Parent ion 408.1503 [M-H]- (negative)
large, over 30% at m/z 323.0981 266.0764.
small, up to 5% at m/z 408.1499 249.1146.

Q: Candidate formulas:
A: C21H23N5O2S (+0.8 ppm), C11H29FN5O6PS (+3.8 ppm), C12H23N7O9 (+4.5 ppm); 137 CHNOPSFCl formulas within 10 ppm
Q: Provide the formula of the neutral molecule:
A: C21H23N5O2S
Q: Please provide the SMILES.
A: c1ccc(C)cc1-c1nnc(SCC(=O)NC(=O)NC(C)C)n1-c1ccccc1
Q: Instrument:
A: Bruker timsTOF Pro 2
Q: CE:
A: 20 eV
Q: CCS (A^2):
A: 200.7
